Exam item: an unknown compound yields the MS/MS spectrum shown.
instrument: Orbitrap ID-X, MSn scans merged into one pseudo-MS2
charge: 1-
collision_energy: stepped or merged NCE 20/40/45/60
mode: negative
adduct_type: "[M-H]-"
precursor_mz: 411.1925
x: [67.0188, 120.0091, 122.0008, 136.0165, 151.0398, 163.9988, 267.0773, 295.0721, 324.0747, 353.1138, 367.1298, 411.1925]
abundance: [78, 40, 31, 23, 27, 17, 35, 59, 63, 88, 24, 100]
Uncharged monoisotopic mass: 412.1998. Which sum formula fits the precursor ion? C23H27N2O5-. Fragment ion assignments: 367.1298 C20H19N2O5-; 353.1138 C19H17N2O5-; 67.0188 C4H3O-. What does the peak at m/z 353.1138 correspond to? C19H17N2O5-. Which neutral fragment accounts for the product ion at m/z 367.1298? C3H8. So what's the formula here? C23H28N2O5. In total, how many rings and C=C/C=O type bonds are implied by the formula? 11. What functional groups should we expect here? amide; lactam; benzene ring. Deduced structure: O(CC)c1c(OCC)cc(C(=O)Nc2cccc(N3CCCC3=O)c2)cc1OCC.
